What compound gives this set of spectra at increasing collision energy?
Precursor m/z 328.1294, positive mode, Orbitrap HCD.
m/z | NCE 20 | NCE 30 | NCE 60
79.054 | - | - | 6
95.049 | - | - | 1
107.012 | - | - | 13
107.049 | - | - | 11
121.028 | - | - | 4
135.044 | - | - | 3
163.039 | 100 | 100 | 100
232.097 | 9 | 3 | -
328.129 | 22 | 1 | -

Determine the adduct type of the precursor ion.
[M+H]+
Fragment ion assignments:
163.039 C9H7O3+, 107.049 C7H7O+, 107.012 C6H3O2+
Molecular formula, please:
C17H17N3O4
Compound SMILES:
O=C(c1cccc2c1OCCO2)N1CCC(Oc2cnccn2)C1
